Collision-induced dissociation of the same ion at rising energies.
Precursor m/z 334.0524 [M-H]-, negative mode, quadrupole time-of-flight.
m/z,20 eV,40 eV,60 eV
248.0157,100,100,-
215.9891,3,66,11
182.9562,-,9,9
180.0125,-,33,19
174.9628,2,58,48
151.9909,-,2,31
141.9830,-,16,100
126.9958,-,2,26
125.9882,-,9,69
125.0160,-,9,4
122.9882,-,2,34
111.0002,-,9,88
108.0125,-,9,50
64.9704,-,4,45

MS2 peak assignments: 248.0157 C9H11ClNO3S-; 215.9891 C8H7ClNO2S-; 180.0125 C8H6NO2S-; 174.9628 C6H4ClO2S-; 126.9958 C6H4ClO-; 111.0002 C6H4Cl-; 108.0125 C2H6NO2S-; 64.9704 HO2S-
Anyone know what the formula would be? C13H18ClNO5S
Structure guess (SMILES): CCN(CC(C)C(=O)O)S(=O)(=O)c1ccc(Cl)cc1OC
